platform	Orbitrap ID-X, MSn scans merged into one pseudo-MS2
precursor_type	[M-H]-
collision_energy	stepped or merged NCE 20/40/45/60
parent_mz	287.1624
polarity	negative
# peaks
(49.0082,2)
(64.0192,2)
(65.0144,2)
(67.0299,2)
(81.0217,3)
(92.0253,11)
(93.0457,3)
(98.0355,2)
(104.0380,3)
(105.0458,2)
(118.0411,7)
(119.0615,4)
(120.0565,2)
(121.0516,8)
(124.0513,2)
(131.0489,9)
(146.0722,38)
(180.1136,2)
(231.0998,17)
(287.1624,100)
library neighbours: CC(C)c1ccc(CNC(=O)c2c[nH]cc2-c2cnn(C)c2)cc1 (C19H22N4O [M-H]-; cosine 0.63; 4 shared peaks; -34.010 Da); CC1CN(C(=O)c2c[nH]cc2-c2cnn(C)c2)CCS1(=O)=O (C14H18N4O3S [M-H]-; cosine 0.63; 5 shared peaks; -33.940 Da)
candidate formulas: C14H20N6O (-0.6 ppm), C19H22F2 (+2.5 ppm), C9H20F4N6 (+3.9 ppm), C13H24N2O5 (+4.0 ppm); 7 CHNOPSFCl formulas within 5 ppm
formula: C14H20N6O
smiles: CN(C(=O)c1n[nH]nc1-c1ccnn1C)C1CC(C)(C)C1
